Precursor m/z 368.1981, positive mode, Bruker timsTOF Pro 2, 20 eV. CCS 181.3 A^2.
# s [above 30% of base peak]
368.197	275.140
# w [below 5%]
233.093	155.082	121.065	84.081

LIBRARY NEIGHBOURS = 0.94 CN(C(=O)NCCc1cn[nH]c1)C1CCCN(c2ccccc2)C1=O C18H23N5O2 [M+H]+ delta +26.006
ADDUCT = [M+H]+
CANDIDATE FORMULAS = C21H25N3O3 (+3.4 ppm), C16H31FNO5P (-4.3 ppm), C16H34ClN3S2 (+7.0 ppm); 46 CHNOPSFCl formulas within 10 ppm
FORMULA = C21H25N3O3
GROUPS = lactam, phenol, urea, benzene ring
SMILES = CN(C(=O)NCCc1cccc(O)c1)C1CCCN(c2ccccc2)C1=O
